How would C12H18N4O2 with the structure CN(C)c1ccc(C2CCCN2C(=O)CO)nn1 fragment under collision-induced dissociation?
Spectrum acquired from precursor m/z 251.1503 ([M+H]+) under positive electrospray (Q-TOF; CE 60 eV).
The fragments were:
strong (>30%): 77.040 91.056 106.067 117.058 [C8H7N+] 118.053 [C7H6N2+] 118.065 [C8H8N+] 119.061 [C7H7N2+] 131.062 [C8H7N2+] 132.069 [C8H8N2+] 132.082 146.072 [C8H8N3+] 160.087 [C9H10N3+]
medium (5-30%): 92.051 [C6H6N+] 93.059 [C6H7N+] 104.050 [C7H6N+] 161.095
Collision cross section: 157.0
